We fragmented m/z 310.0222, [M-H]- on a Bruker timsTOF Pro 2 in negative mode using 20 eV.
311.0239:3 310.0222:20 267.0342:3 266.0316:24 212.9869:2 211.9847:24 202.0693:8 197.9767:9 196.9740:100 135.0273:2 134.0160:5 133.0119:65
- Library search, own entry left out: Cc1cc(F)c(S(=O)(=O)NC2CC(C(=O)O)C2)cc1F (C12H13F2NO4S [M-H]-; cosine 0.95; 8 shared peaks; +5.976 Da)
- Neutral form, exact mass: 311.0286
- Possible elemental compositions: C13H13NO4S2 (+2.8 ppm), C13H14ClN3S2 (-7.4 ppm), C12H8F2N3O3P (+7.5 ppm); 70 CHNOPSFCl formulas within 10 ppm
- Candidate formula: C13H13NO4S2
- For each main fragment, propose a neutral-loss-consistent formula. 211.9847 C8H6NO2S2-; 196.9740 C8H5O2S2-; 133.0119 C8H5S-
- Structure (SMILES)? O=C(O)C1CC(NS(=O)(=O)c2csc3ccccc23)C1
